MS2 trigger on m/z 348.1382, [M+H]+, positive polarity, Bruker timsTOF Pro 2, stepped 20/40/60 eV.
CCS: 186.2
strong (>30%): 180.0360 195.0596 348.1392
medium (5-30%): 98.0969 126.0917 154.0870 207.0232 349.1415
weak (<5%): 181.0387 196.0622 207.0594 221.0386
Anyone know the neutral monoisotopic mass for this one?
347.1304
Identify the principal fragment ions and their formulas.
195.0596 C9H11N2OS+, 180.0360 C8H8N2OS+, 126.0917 C7H12NO+
What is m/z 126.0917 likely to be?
C7H12NO+
From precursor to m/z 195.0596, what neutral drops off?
C8H11NO2
What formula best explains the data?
C17H21N3O3S
Q: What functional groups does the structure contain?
amide; lactam; methoxy; benzene ring; thiazole
Identify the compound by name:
N-(5-methoxy-2-methyl-1,3-benzothiazol-6-yl)-2-(2-oxoazepan-1-yl)acetamide
Structural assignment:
COc1cc2nc(C)sc2cc1NC(=O)CN1CCCCCC1=O
